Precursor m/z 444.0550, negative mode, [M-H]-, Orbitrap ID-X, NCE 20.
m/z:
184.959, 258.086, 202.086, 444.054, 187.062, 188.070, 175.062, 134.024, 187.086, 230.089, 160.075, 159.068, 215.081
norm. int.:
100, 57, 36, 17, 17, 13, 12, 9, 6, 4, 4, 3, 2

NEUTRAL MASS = 445.0637
PRECURSOR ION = C20H19BrN3O4-
FRAGMENTS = 258.086 C13H12N3O3-; 188.070 C11H10NO2-; 187.062 C11H9NO2-; 175.062 C10H9NO2-; 160.075 C10H10NO-
FORMULA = C20H20BrN3O4
RDBE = 12
GROUPS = amide, benzene ring, aryl bromide
SMILES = Cc1cc(Br)ccc1OCC(=O)NNC(=O)c1ccc(NC(=O)C2CC2)cc1
